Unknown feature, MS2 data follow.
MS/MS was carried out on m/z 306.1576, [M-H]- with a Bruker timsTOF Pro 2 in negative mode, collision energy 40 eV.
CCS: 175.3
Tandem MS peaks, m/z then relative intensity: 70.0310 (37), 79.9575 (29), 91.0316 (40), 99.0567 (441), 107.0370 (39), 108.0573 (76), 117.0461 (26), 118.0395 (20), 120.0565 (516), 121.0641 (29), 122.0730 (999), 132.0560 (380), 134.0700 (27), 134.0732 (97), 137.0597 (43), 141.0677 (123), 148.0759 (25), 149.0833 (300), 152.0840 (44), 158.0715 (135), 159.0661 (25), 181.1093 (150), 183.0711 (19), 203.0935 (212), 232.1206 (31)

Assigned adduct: [M-H]-. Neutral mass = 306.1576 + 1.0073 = 307.1649 Da.
Against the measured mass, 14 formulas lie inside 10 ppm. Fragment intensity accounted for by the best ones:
C14H21N5O3 +1.4 ppm, 99%
C12H18FN9 -6.7 ppm, 93%
C12H20F3N5O +9.4 ppm, 73%
Note: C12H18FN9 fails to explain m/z 141.0677, but C14H21N5O3 accounts for it as C6H9N2O2-.
Selected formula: C14H21N5O3 (error +1.4 ppm, RDBE 7).
The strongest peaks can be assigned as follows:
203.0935 C10H11N4O-, loss of C4H9NO2
181.1093 C8H13N4O-, loss of C6H7NO2
149.0833 C7H9N4-, loss of C7H11NO3
141.0677 C6H9N2O2-, loss of C8H11N3O
134.0732 C7H8N3-, loss of C7H12N2O3
132.0560 C7H6N3-, loss of C7H14N2O3
122.0730 C6H8N3-, loss of C8H12N2O3
120.0565 C6H6N3-, loss of C8H14N2O3
99.0567 C4H7N2O-, loss of C10H13N3O2
These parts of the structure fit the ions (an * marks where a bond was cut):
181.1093 *N1CC(OC)CC1c1nc(C)n[nH]1
149.0833 *C1CC(c2nc(C)n[nH]2)N(*)C1
141.0677 *N(*)C(=O)C1CN(C(C)=O)C1
Formula C14H21N5O3 - structure COC1CC(c2nc(C)n[nH]2)N(C(=O)C2CN(C(C)=O)C2)C1.
The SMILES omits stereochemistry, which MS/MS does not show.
